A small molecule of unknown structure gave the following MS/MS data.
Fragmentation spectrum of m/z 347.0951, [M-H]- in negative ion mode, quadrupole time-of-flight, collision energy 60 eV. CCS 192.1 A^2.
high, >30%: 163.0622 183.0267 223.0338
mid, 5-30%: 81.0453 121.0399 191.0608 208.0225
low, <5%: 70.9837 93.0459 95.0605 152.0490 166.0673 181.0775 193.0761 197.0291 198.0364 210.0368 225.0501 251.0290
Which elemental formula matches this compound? C19H16N4OS. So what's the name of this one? 2-(4-methyl-1H-pyrazol-1-yl)-N-[4-(naphthalen-2-yl)-1,3-thiazol-2-yl]acetamide. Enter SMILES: Cc1cnn(CC(=O)Nc2nc(-c3ccc4ccccc4c3)cs2)c1.
